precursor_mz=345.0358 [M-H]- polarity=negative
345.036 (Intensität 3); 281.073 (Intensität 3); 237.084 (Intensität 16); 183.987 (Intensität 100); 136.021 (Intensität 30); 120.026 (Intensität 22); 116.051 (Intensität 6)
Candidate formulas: C16H11FN2O4S (+2.1 ppm), C12H15F4O3PS (+4.4 ppm), C7H14F4N2O7S (-7.8 ppm); 136 CHNOPSFCl formulas within 10 ppm
Formula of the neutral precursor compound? C16H11FN2O4S
Ion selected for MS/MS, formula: C16H10FN2O4S-
Annotated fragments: 183.987 C7H3FNO2S-, 120.026 C7H3FN-, 116.051 C8H6N-
Proposed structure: N#Cc1ccc(S(=O)(=O)N2c3ccccc3CC2C(=O)O)cc1F
Instrument: Bruker timsTOF Pro 2
CE: 20 eV
Collision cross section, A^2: 173.0
